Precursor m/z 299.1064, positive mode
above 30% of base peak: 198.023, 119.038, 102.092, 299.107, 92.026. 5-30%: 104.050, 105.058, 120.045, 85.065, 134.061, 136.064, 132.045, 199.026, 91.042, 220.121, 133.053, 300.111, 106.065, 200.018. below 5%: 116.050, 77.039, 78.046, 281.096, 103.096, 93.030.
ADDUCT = [M+H]+
NEUTRAL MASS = 298.0987
FORMULA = C13H18N2O4S
FRAGMENTS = 198.023 C8H8NO3S+, 134.061 C8H8NO+, 119.038 C7H5NO+, 105.058 C7H7N+, 104.050 C7H6N+, 102.092 C5H12NO+, 92.026 C6H4O+, 85.065 C5H9O+
SMILES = CS(=O)(=O)Nc1ccccc1C(=O)NCC1CCCO1
INSTRUMENT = Bruker timsTOF Pro 2
COLLISION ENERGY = stepped 20/40/60 eV
CCS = 161.9
